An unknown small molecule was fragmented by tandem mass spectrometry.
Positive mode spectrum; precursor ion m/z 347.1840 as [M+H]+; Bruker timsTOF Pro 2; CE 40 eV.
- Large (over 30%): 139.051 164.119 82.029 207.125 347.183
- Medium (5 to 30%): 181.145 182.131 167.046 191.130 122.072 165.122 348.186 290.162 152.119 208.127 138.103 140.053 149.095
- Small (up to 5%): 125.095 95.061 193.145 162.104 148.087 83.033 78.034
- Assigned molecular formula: C16H22N6O3
- Top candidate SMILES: CC(C)c1nnc2n1CC(NC(=O)Cn1ccc(=O)n(C)c1=O)CC2
